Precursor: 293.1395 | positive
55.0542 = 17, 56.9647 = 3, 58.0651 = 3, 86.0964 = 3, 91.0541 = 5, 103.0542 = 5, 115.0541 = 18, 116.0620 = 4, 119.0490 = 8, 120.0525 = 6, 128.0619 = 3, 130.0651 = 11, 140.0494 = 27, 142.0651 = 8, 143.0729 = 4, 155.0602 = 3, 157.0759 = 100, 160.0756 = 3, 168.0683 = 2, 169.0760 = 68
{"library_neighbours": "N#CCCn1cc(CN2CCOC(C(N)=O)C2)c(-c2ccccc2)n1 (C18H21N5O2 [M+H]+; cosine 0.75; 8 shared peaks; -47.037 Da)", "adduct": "[M+H-H2O]+", "formula": "C17H18N4O2", "smiles": "OC(c1ccccc1)c1cnn(Cc2nc(CC3CC3)no2)c1", "instrument": "Orbitrap ID-X", "collision_energy": "NCE 60%"}
